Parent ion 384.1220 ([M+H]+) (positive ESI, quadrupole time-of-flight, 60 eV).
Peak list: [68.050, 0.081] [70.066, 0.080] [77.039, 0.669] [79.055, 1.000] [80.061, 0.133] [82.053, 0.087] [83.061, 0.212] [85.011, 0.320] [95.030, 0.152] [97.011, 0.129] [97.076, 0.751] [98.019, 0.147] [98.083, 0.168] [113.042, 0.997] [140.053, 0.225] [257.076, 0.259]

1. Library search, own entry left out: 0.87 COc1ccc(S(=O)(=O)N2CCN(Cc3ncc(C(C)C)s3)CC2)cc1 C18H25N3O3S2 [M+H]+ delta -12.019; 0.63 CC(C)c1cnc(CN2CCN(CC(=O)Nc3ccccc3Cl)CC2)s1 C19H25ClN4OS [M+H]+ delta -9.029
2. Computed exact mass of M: 383.1137
3. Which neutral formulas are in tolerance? C13H19F2N3O8 (+1.8 ppm), C11H21F4N3O5S (+2.4 ppm), C17H22FN3O2S2 (+2.5 ppm), C17H23ClN3O3P (-4.8 ppm), C22H14FN5O (-9.2 ppm); 130 CHNOPSFCl formulas within 10 ppm
4. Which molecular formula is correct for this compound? C17H22FN3O2S2
5. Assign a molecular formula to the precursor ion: C17H23FN3O2S2+
6. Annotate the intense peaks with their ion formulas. 97.076 C5H9N2+, 79.055 C6H7+, 77.039 C6H5+
7. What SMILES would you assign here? CC(C)c1cnc(CN2CCN(S(=O)(=O)c3ccc(F)cc3)CC2)s1
